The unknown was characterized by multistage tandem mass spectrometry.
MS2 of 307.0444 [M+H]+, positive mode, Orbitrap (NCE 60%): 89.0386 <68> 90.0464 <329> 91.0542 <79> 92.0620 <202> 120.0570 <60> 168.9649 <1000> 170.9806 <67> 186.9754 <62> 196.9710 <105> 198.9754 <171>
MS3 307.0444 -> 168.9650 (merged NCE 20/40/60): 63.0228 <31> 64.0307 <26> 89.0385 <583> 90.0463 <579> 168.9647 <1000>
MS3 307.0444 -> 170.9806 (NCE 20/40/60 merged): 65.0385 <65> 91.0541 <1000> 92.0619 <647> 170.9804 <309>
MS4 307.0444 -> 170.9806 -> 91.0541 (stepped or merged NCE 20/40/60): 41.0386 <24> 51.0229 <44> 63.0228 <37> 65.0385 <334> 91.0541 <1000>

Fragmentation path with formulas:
C14H16BrN2O+ -(C7H10N2O)-> C7H6Br+
C14H16BrN2O+ -(C7H8N2O)-> C7H8Br+ -(BrH)-> C7H7+
Q: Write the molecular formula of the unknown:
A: C14H15BrN2O
Q: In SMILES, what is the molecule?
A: COc1ccc(Br)cc1CNCc1ccccn1
